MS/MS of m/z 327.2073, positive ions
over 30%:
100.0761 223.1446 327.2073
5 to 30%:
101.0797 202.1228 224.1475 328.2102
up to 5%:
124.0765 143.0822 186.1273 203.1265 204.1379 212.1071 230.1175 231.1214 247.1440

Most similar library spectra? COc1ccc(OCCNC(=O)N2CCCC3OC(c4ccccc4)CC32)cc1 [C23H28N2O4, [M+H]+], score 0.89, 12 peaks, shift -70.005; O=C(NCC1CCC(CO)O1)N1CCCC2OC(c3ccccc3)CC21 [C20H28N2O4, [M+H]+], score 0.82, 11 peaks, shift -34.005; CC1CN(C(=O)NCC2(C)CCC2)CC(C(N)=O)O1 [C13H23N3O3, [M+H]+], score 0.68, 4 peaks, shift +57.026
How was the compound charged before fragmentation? [M+H]+
Candidate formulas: C20H26N2O2 (+1.8 ppm), C10H24F2N8O2 (+3.1 ppm), C17H30ClF3 (+3.7 ppm), C16H32ClFO3 (-7.3 ppm), C14H31ClN2O4 (+8.5 ppm); 26 CHNOPSFCl formulas within 10 ppm
Q: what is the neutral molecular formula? C20H26N2O2
Formula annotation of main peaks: 230.1175 C14H16NO2+; 223.1446 C12H19N2O2+; 204.1379 C13H18NO+; 202.1228 C13H16NO+; 100.0761 C5H10NO+
Assigned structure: O=C(NCC1=CCCC1)N1CCCC2OC(c3ccccc3)CC21
Assigned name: rac-(2R,3aR,7aR)-N-[(cyclopent-1-en-1-yl)methyl]-2-phenyl-octahydrofuro[3,2-b]pyridine-4-carboxamide
Instrument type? Bruker timsTOF Pro 2
Energy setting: 20 eV
Collision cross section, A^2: 182.2
